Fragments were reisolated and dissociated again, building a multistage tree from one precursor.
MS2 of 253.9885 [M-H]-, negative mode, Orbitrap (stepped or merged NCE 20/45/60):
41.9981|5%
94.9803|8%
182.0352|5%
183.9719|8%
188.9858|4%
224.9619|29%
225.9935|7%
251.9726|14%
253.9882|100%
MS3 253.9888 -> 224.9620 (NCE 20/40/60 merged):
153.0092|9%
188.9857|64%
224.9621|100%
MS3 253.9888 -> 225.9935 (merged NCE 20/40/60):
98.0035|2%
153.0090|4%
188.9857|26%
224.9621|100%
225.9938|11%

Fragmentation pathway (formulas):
C10H6Cl2N3O- -(CH3N)-> C9H3Cl2N2O-
C10H6Cl2N3O- -(CO)-> C9H6Cl2N3-
Question: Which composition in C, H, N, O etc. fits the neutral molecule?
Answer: C10H7Cl2N3O
Question: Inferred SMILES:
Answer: O=C1CN2Cc3c(ccc(Cl)c3Cl)NC2=N1
Question: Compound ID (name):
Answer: anagrelide
